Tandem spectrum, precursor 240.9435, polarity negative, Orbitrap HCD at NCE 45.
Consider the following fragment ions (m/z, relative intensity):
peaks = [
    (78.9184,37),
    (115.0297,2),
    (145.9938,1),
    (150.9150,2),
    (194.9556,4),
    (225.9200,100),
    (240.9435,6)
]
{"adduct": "[M-H]-", "neutral_mass": "241.9513", "precursor_ion": "C8H6BrN2S-", "fragments": "225.9200 C7H3BrN2S-; 194.9556 C7H4BrN2-; 78.9184 Br-", "neutral_losses": "CH3 (a methyl radical) to 225.9200", "diagnostic_ions": "78.9184 = bromide", "formula": "C8H7BrN2S", "rdbe": "6", "groups": "thioether, benzene ring, imidazole, aryl bromide", "name": "6-bromo-2-methylsulfanyl-1H-benzimidazole", "smiles": "CSc1nc2ccc(Br)cc2[nH]1"}
